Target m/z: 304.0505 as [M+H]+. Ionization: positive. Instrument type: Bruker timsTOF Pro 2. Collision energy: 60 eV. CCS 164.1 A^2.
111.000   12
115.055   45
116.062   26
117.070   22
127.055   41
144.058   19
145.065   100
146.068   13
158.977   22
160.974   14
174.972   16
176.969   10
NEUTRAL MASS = 303.0429
FORMULA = C13H15Cl2NO3
PRECURSOR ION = C13H16Cl2NO3+
SMILES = COCC(=O)NC1CCCOc2c1ccc(Cl)c2Cl
